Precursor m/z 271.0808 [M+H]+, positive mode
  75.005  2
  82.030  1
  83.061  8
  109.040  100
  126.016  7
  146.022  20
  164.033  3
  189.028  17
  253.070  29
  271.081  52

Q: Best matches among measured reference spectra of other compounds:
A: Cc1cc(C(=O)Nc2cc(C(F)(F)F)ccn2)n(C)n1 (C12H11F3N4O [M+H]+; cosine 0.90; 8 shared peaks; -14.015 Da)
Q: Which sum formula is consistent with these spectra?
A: C11H9F3N4O
Q: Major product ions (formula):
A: 253.070 C11H8F3N4+; 146.022 C6H3F3N+; 109.040 C5H5N2O+
Q: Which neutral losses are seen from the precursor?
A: H2O (water) to 253.070
Q: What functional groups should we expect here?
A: amide; pyridine; pyrazole; trifluoromethyl
Q: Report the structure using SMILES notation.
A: Cn1nccc1C(=O)Nc1cc(C(F)(F)F)ccn1
Q: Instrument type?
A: Bruker timsTOF Pro 2
Q: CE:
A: stepped 20/40/60 eV
Q: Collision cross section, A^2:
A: 156.0
